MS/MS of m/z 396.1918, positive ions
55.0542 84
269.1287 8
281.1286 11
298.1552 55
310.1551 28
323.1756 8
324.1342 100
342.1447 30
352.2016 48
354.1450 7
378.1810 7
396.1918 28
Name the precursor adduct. [M+H]+. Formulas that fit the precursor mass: C22H25N3O4 (0.0 ppm), C15H30F4NO4P (-0.8 ppm), C15H22F5N7 (-2.9 ppm), C11H27F2N5O8 (+4.4 ppm), C21H28F2NO2P (+4.9 ppm); 43 CHNOPSFCl formulas within 5 ppm. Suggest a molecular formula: C22H25N3O4. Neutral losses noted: CO2 (carbon dioxide) to 352.2016. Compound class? Phenylpyridines. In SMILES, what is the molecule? O=C1Nc2nc(-c3c(O)cccc3OCC3CC3)cc(C3CCCNC3)c2CO1. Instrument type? Orbitrap ID-X. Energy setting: NCE 30.
